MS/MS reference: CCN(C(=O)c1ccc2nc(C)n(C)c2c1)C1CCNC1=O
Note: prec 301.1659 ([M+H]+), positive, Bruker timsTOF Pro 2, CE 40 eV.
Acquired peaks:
301.166: 81% C16H21N4O2+
273.135: 8% C14H17N4O2+
245.140: 3% C13H17N4O+
228.114: 29% C13H14N3O+
218.129: 54% C12H16N3O+
216.114: 44% C12H14N3O+
214.097: 5% C12H12N3O+
202.098: 57% C11H12N3O+
190.098: 7% C10H12N3O+
175.088: 15% C10H11N2O+
173.072: 16% C10H9N2O+
172.088: 7% C10H10N3+
160.101: 5%
159.057: 3% C9H7N2O+
146.084: 100% C9H10N2+
145.076: 17% C9H9N2+
